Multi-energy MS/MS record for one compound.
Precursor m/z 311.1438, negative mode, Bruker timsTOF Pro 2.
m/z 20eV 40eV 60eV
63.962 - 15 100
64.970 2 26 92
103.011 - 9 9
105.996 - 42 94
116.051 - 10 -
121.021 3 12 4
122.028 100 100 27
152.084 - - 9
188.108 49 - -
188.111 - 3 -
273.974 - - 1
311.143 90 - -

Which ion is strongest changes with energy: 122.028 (C3H8NO2S-) at the low end, 63.962 (O2S-) at the high end.
Adduct: [M-H]-
Fragments: 188.108 C12H14NO-; 122.028 C3H8NO2S-; 121.021 C3H7NO2S-; 116.051 C8H6N-; 105.996 C2H4NO2S-; 64.970 HO2S-; 63.962 O2S-
Formula: C15H24N2O3S
Smiles: CC(C)NS(=O)(=O)Cc1ccccc1CNC(=O)C(C)C
